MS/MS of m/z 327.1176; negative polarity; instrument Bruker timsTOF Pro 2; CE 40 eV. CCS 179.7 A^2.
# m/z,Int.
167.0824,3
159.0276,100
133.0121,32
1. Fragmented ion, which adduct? [M-H]-
2. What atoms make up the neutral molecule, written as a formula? C18H20N2O2S
3. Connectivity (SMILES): C(N)(=O)C1(CNC(=O)c2sccc2-c2ccccc2)CCCC1
4. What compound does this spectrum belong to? N-[(1-carbamoylcyclopentyl)methyl]-3-phenylthiophene-2-carboxamide
